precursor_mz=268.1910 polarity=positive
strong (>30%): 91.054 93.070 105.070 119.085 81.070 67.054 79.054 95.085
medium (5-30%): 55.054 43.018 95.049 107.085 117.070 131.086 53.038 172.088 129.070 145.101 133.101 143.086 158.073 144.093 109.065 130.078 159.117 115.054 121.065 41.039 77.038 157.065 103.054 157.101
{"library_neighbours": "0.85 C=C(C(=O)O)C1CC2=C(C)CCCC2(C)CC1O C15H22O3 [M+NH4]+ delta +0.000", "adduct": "[M+NH4]+", "formula": "C15H22O3", "precursor_ion": "C15H26NO3+", "fragments": "119.085 C9H11+; 105.070 C8H9+; 93.070 C7H9+; 91.054 C7H7+; 81.070 C6H9+", "class": "Lipids and lipid-like molecules > Prenol lipids > Terpene lactones", "groups": "lactone, alcohol", "smiles": "C=CC(C)(O)CCC=C(C)C1CC=C(C)C(=O)O1", "instrument": "Orbitrap ID-X", "collision_energy": "NCE 60%"}
